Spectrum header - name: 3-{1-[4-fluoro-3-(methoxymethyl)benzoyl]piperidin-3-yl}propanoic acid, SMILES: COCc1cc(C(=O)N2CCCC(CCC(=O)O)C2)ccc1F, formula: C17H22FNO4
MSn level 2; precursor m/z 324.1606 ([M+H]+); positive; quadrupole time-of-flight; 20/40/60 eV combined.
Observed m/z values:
81.014 (21)
107.030 (320) [C7H4F+]
109.045 (101) [C7H6F+]
137.040 (161) [C8H6FO+]
139.056 (42) [C8H8FO+]
153.035 (68) [C8H6FO2+]
167.051 (999) [C9H8FO2+]
292.135 (62) [C16H19FNO3+]
324.161 (139) [C17H23FNO4+]
